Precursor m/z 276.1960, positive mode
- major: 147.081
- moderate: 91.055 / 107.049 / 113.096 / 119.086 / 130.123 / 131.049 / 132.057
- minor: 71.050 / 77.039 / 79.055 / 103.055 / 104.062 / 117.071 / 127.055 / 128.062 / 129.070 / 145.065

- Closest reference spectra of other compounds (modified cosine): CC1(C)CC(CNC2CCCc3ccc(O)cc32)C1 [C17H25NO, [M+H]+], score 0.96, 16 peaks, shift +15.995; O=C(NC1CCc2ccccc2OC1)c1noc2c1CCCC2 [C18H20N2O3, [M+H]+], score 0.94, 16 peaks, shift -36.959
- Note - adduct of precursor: [M+H]+
- Candidate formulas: C17H25NO2 (+0.7 ppm), C10H25N7S (-1.8 ppm), C14H26FNO3 (-3.4 ppm), C10H22FN7O (+6.3 ppm); 6 CHNOPSFCl formulas within 10 ppm
- Candidate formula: C17H25NO2
- Which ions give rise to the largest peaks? 147.081 C10H11O+; 132.057 C9H8O+; 130.123 C7H16NO+; 107.049 C7H7O+; 91.055 C7H7+
- Which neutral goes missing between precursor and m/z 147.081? C7H15NO
- Do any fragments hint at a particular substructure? 107.049 = hydroxybenzyl, 91.055 = benzyl/tropylium, 77.039 = phenyl
- What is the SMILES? C1CCOC1C(CC)NC1CCCc2ccc(O)cc21
- Proper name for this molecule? 8-{[1-(oxolan-2-yl)propyl]amino}-5,6,7,8-tetrahydronaphthalen-2-ol
- Which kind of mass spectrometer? Bruker timsTOF Pro 2
- Which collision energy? stepped 20/40/60 eV
- CCS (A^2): 166.4
